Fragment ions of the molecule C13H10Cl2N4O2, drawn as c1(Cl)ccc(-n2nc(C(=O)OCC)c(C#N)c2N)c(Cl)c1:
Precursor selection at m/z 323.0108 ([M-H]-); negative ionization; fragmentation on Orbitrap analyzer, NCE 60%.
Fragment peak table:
90.010,8 C4N3- / 178.029,26 / 188.002,6 C9H3ClN3- / 214.005,100 / 215.013,10 C10H4ClN4-
